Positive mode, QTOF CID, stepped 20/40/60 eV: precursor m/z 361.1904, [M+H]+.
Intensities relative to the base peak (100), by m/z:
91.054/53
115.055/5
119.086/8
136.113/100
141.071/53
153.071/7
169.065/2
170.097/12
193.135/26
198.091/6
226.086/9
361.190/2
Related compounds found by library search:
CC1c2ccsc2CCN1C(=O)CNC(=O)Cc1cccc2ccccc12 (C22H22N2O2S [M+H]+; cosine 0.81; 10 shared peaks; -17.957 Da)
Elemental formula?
C23H24N2O2
Top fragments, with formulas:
141.071 C11H9+, 136.113 C9H14N+, 91.054 C7H7+
Indicative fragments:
91.054 = benzyl/tropylium
Tentative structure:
O=C(CNC(=O)Cc1cccc2ccccc12)NCCCc1ccccc1
